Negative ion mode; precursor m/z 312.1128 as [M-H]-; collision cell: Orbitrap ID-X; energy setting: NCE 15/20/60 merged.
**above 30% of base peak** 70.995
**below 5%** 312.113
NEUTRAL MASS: 313.1209
FORMULA: C12H19N5O3S
SMILES: COC(=O)N1CCN(CCNC(=O)c2snnc2C)CC1
